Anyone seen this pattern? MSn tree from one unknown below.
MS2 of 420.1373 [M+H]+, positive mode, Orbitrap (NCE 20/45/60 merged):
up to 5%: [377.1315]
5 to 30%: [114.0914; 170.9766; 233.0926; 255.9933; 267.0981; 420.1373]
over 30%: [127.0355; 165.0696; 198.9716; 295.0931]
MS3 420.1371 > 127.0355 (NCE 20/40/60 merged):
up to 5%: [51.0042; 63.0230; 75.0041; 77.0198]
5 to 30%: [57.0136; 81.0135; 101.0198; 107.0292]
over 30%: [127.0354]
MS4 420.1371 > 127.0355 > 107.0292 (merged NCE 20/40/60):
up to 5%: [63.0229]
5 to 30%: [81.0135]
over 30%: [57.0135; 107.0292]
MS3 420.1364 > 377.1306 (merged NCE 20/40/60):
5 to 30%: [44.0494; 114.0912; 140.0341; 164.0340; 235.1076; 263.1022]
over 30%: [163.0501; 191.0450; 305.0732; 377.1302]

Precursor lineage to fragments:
C20H20F2N3O5+ -(C13H15N3O5)-> C7H5F2+ -(FH)-> C7H4F+
C20H20F2N3O5+ -(CHNO)-> C19H19F2N2O4+
1. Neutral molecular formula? C20H19F2N3O5
2. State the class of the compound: Pyridines and derivatives / Pyridinecarboxylic acids and derivatives
3. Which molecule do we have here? Dolutegravir
4. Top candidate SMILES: CC1CCOC2Cn3cc(C(=O)NCc4ccc(F)cc4F)c(=O)c(O)c3C(=O)N12
